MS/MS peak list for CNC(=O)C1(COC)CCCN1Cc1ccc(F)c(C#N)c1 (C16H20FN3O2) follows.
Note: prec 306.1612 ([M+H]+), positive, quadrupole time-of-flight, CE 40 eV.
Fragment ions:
over 30%: 134.0408 [C8H5FN+]
5 to 30%: 247.1249 [C14H16FN2O+]
up to 5%: 215.0983 [C13H12FN2+],107.0295 [C7H4F+]
CCS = 174.4
